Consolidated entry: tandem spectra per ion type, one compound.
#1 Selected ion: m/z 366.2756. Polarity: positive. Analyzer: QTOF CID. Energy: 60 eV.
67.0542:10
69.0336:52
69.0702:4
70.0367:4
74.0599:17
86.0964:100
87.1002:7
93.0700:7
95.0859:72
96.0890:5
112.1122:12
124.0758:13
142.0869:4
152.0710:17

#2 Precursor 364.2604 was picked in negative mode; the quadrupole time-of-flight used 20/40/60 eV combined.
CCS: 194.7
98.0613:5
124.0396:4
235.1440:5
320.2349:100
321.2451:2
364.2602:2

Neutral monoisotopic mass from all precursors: 365.2683 from 366.2756 as [M+H]+; 365.2677 from 364.2604 as [M-H]-.
Formula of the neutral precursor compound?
C20H35N3O3
Q: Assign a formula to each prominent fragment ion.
from the [M-H]- precursor, 320.2349 C18H30N3O2-; 235.1440 C13H19N2O2-; 124.0396 C6H6NO2-; 98.0613 C5H8NO-
Q: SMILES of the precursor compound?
C1CCCN(C2(CNC(=O)C(NC(=O)C3CC3)C(C)O)CCCCC2)C1
